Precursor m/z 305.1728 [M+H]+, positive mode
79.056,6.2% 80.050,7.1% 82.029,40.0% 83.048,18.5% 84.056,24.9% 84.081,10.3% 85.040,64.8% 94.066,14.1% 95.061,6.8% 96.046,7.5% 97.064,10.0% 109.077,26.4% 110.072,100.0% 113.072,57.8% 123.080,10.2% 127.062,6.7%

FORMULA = C14H20N6O2
PRECURSOR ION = C14H21N6O2+
FRAGMENTS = 113.072 C5H9N2O+, 85.040 C3H5N2O+, 82.029 C4H4NO+
NAME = N-[(1S,2R)-2-[(1-ethyl-1H-pyrazol-4-yl)oxy]cyclopentyl]-1-methyl-1H-1,2,3-triazole-5-carboxamide
SMILES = CCn1cc(OC2CCCC2NC(=O)c2cnnn2C)cn1
INSTRUMENT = Bruker timsTOF Pro 2
COLLISION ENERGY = 60 eV
CCS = 171.1
